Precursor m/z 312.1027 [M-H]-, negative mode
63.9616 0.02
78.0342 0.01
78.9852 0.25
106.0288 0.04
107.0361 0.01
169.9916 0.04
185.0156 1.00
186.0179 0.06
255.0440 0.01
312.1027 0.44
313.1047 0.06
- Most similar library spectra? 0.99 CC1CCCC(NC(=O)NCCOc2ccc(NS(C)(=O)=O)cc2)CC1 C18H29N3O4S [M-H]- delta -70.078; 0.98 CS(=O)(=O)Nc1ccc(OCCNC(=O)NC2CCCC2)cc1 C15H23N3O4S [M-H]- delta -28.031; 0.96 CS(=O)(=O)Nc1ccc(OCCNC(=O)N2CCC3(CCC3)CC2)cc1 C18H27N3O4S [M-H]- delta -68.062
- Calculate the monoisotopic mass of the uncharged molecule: 313.1096
- Which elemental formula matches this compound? C13H19N3O4S
- Can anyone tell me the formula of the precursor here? C13H18N3O4S-
- Molecular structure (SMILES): CS(=O)(=O)Nc1ccc(OCCNC(=O)N2CCC2)cc1
- Instrument: Bruker timsTOF Pro 2
- Which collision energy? stepped 20/40/60 eV
- CCS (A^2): 180.3
